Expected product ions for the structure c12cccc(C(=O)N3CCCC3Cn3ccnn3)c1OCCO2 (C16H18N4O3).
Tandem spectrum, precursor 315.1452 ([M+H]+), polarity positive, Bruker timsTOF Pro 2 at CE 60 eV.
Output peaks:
Major, over 30%: m/z 107.0129 [C6H3O2+],163.0390 [C9H7O3+]
Moderate, 5 to 30%: m/z 77.0385 [C6H5+],79.0543 [C6H7+],107.0491 [C7H7O+],121.0275 [C7H5O2+],135.0440 [C8H7O2+],137.0235 [C7H5O3+],149.0594 [C9H9O2+],190.0865 [C11H12NO2+]
Minor, up to 5%: m/z 79.0175 [C5H3O+],91.0183 [C6H3O+],93.0336 [C6H5O+],119.0132 [C7H3O2+]
